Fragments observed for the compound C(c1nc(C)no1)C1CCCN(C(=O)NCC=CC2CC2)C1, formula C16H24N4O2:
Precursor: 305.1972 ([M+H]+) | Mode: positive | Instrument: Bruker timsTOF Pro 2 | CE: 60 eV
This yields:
[77.039, 361] [79.055, 999] [80.050, 139] [81.070, 556] [83.024, 122] [96.069, 105] [96.081, 160] [108.081, 86]
